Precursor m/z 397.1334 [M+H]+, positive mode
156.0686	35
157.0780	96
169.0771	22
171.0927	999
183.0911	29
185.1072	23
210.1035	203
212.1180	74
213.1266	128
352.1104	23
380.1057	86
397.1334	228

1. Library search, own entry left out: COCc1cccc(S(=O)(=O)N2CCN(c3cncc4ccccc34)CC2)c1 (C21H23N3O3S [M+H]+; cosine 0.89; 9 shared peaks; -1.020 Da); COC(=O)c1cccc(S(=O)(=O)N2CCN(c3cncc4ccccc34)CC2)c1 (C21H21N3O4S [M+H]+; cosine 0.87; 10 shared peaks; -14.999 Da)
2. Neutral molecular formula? C20H20N4O3S
3. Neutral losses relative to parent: H3N (ammonia) to 380.1057
4. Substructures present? amide, sulfonamide, benzene ring, pyridine, piperazine
5. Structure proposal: NC(=O)c1cccc(S(=O)(=O)N2CCN(c3cncc4ccccc34)CC2)c1
6. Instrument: Bruker timsTOF Pro 2
7. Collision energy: 40 eV
8. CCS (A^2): 184.9
